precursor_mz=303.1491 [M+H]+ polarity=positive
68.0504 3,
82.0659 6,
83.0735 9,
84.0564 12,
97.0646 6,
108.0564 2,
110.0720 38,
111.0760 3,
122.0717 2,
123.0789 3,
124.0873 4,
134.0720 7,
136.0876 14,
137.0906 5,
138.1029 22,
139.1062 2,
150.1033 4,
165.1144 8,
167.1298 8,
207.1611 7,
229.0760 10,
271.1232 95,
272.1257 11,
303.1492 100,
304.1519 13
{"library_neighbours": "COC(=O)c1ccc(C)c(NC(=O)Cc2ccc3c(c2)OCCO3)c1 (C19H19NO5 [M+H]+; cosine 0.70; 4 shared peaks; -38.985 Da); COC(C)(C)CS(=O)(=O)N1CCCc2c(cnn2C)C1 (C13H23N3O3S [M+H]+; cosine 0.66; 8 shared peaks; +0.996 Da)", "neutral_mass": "302.1413", "formula": "C12H22N4O3S", "neutral_losses": "CH4O (methanol) to 271.1232", "smiles": "COC(C)CS(=O)(=O)N1CCCC(c2nncn2C)C1", "name": "1-(2-methoxypropanesulfonyl)-3-(4-methyl-4H-1,2,4-triazol-3-yl)piperidine", "instrument": "Bruker timsTOF Pro 2", "collision_energy": "stepped 20/40/60 eV", "ccs": "165.8"}
